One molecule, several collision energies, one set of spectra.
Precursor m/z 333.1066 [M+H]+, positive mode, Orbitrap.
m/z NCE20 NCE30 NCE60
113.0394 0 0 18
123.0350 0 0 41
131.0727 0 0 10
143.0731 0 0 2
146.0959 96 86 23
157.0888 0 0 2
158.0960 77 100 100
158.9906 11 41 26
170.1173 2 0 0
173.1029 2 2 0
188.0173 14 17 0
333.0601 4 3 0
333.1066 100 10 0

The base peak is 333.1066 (C17H18FN2O2S+) when the collision energy is low and 158.0960 (C11H12N+) when it is high.
Question: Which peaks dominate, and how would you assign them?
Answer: 188.0173 C7H7FNO2S+, 158.9906 C6H4FO2S+, 158.0960 C11H12N+, 146.0959 C10H12N+, 131.0727 C9H9N+
Question: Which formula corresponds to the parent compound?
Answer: C17H17FN2O2S
Question: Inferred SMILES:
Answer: Cc1cc2cc(CNS(=O)(=O)c3ccc(F)cc3)ccc2n1C
